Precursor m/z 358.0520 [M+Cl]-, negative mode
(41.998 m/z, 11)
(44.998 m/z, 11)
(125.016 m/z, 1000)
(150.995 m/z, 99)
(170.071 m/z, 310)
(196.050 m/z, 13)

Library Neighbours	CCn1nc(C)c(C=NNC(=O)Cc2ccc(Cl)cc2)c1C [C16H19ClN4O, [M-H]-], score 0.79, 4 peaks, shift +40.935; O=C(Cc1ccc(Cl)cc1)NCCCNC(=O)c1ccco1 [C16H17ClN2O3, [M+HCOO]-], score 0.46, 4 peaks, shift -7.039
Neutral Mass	323.0825
Candidate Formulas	C18H14ClN3O (+0.2 ppm), C13H19F2NO2S2 (+0.2 ppm), C16H10FN5O2 (+2.3 ppm); 33 CHNOPSFCl formulas within 5 ppm
Formula	C18H14ClN3O
Smiles	O=C(Cc1ccc(Cl)cc1)Nc1cnc(-c2ccccc2)nc1
Instrument	Orbitrap ID-X
Collision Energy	NCE 60%
